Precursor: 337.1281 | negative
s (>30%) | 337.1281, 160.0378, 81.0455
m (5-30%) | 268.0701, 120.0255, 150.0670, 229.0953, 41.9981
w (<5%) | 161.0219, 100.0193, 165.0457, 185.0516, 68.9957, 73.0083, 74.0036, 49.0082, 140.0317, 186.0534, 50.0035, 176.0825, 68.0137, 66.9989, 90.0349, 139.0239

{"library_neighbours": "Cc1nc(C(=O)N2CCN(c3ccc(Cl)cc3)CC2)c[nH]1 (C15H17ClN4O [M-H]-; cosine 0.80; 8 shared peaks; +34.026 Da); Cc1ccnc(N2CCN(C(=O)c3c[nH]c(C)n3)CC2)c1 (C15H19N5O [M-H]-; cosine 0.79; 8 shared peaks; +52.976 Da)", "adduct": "[M-H]-", "formula": "C16H17F3N4O", "fragments": "229.0953 C11H12F3N2-, 160.0378 C7H5F3N-, 150.0670 C7H8N3O-, 120.0255 C7H3FN-, 81.0455 C4H5N2-, 41.9981 CNO-", "diagnostic_ions": "41.9981 = cyanate", "smiles": "Cc1ncc(C(=O)N2CCN(c3cccc(C(F)(F)F)c3)CC2)[nH]1", "instrument": "Orbitrap ID-X, MSn scans merged into one pseudo-MS2", "collision_energy": "merged NCE 20/40/45/60"}
